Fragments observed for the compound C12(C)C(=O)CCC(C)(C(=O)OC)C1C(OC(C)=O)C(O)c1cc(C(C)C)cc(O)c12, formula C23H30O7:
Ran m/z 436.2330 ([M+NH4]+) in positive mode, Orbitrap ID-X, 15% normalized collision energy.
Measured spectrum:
253.1582 = 4 [C18H21O+]
281.1537 = 72 [C19H21O2+]
309.1485 = 6 [C20H21O3+]
313.1801 = 22 [C20H25O3+]
323.1643 = 28 [C21H23O3+]
327.1587 = 4 [C20H23O4+]
341.1746 = 100 [C21H25O4+]
351.1591 = 7 [C22H23O4+]
359.1853 = 7 [C21H27O5+]
383.1854 = 79 [C23H27O5+]
401.1960 = 53 [C23H29O6+]
419.2071 = 9 [C23H31O7+]
